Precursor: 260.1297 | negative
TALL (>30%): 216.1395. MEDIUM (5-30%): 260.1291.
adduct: [M-H]-
neutral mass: 261.1365
candidate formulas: C15H19NO3 (+1.8 ppm), C10H19F4NO2 (+6.8 ppm), C8H16FN7O2 (+7.8 ppm); 9 CHNOPSFCl formulas within 10 ppm
formula: C15H19NO3
fragments: 216.1395 C14H18NO-
neutral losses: CO2 (carbon dioxide) to 216.1395
smiles: CC(C)CC(=O)N1CCCc2c(C(=O)O)cccc21
instrument: Bruker timsTOF Pro 2
collision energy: 20 eV
ccs: 167.9
